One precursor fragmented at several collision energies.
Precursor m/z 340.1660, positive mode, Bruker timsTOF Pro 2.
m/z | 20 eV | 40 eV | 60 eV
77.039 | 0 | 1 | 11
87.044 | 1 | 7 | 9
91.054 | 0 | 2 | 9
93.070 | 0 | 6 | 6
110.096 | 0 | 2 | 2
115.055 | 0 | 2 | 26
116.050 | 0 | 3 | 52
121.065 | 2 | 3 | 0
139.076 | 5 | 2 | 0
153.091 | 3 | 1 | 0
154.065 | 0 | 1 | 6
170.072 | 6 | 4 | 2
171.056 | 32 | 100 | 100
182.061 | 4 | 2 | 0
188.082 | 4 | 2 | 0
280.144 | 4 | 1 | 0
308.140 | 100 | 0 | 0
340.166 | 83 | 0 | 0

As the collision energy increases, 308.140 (C18H18N3O2+) gives way to 171.056 (C10H7N2O+) as the dominant ion.
{"adduct": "[M+H]+", "fragments": "308.140 C18H18N3O2+, 171.056 C10H7N2O+, 116.050 C8H6N+, 115.055 C9H7+, 77.039 C6H5+", "formula": "C19H21N3O3", "smiles": "COC(=O)C1CC2CC1CC2NC(=O)c1cc(-c2ccccc2)[nH]n1"}
